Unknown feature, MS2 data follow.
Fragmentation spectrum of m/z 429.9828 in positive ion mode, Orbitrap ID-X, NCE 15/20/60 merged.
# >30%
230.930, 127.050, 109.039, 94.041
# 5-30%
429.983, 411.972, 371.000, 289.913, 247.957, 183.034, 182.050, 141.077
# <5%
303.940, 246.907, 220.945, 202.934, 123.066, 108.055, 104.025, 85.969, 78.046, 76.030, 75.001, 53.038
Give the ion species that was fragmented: [M+H]+. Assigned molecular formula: C13H12IN5O2S. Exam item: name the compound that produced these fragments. 2-iodo-N-({2-[(3-methyl-1H-pyrazol-5-yl)carbonyl]hydrazino}carbothioyl)benzamide. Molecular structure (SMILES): Cc1cc(C(=O)NNC(=S)NC(=O)c2ccccc2I)n[nH]1.
